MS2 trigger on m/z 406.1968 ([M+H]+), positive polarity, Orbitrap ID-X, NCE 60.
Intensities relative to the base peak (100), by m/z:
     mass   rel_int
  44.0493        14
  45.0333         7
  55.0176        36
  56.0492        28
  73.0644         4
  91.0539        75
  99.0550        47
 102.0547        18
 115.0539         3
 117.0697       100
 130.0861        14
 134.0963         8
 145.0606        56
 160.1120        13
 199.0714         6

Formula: C20H27N3O6
Name: imidapril
Smiles: CCOC(=O)C(CCc1ccccc1)NC(C)C(=O)N1C(=O)N(C)CC1C(=O)O
